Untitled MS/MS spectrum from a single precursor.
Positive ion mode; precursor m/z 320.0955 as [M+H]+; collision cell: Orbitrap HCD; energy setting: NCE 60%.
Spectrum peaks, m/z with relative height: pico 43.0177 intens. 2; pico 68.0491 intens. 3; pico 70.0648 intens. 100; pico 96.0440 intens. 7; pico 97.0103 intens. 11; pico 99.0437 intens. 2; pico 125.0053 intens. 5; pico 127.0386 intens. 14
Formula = C16H17NO4S
Smiles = Cc1cc(OC2CCN(C(=O)Cc3cccs3)C2)cc(=O)o1
